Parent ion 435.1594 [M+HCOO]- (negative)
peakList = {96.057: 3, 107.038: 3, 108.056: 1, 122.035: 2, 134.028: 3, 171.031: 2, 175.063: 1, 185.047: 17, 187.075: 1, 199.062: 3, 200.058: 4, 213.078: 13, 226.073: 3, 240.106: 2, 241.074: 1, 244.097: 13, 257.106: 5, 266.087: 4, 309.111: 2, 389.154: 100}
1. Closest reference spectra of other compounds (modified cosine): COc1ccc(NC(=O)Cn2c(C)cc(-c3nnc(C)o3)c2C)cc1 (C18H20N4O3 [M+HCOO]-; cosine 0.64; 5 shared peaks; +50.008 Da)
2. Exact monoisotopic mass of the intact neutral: 390.1616
3. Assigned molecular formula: C18H20F2N6O2
4. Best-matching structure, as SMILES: N(C(=O)c1c(C)n[nH]c1NCc1cnn(CC(F)F)c1)c1ccccc1OC
5. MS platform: Bruker timsTOF Pro 2
6. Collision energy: 20/40/60 eV combined
7. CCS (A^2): 269.2
